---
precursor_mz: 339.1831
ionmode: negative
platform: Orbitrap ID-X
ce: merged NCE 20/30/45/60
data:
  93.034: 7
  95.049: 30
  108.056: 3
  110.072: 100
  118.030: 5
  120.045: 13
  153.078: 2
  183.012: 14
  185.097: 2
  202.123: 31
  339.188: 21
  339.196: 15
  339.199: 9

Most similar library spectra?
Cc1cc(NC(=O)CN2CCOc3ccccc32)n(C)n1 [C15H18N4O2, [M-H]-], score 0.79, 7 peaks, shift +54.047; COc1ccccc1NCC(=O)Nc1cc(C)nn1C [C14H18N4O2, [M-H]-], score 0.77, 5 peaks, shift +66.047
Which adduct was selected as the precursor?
[M-H]-
Proposed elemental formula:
C19H24N4O2
What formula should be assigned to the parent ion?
C19H23N4O2-
Which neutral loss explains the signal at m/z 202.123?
C6H7N3O
What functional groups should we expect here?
urea; benzene ring; pyrazole
Predicted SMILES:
Cc1cc(NC(=O)NC2CC3(CCCC3)Oc3ccccc32)n(C)n1
